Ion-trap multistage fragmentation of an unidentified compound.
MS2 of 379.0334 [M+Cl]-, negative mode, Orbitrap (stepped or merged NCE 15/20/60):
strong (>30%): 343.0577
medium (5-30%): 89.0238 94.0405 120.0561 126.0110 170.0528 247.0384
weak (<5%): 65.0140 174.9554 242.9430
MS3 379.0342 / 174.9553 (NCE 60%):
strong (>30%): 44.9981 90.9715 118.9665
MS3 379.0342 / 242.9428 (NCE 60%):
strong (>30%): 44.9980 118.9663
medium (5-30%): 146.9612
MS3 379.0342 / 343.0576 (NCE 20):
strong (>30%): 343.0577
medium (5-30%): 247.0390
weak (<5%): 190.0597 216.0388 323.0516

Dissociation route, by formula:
C14H12Cl2F3N4O-, minus ClH gives C14H11ClF3N4O-
Q: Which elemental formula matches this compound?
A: C14H12ClF3N4O
Q: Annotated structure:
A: n1cc(C(=O)Nc2ccc(Cl)cc2)c2n1C(C(F)(F)F)CCN2
Q: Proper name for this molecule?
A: N-(4-chlorophenyl)-7-(trifluoromethyl)-4H,5H,6H,7H-pyrazolo[1,5-a]pyrimidine-3-carboxamide
